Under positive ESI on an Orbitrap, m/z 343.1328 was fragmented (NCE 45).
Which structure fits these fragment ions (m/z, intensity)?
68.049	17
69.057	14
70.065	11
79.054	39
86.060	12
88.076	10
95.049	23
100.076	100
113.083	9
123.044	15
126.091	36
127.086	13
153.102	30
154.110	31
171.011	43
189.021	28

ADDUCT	[M+H]+
FORMULA	C15H22N2O5S
GROUPS	alcohol; methoxy; tertiary amine; sulfonamide; benzene ring; morpholine; pyrrolidine
SMILES	COc1ccccc1S(=O)(=O)N1CC(O)C(N2CCOCC2)C1
